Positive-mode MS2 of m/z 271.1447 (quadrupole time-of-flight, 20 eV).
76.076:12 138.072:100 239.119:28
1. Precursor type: [M+H]+
2. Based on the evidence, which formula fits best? C13H19FN2O3
3. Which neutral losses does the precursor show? CH4O (methanol) to 239.119
4. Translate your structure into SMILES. COC(CNC(=O)NC(C)CO)c1ccc(F)cc1
5. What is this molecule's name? 1-[2-(4-fluorophenyl)-2-methoxyethyl]-3-(1-hydroxypropan-2-yl)urea
